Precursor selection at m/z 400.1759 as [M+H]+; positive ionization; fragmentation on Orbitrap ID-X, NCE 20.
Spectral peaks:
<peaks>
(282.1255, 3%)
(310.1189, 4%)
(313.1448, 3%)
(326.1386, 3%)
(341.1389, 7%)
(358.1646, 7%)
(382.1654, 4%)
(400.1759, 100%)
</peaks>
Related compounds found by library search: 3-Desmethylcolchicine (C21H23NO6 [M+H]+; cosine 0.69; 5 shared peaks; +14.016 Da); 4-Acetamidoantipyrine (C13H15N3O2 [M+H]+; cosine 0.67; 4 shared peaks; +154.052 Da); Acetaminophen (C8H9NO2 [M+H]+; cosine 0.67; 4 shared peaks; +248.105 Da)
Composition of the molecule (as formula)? C22H25NO6
Key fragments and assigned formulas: 382.1654 C22H24NO5+, 358.1646 C20H24NO5+, 341.1389 C20H21O5+, 326.1386 C19H20NO4+, 310.1189 C19H18O4+
Which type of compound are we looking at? Hydrocarbon derivatives / Tropones
Functional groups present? amide; methoxy; benzene ring
Structure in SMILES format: COc1cc2c(c(OC)c1OC)-c1ccc(OC)c(=O)cc1C(NC(C)=O)CC2
Known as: colchicine
Family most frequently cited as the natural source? Colchicaceae
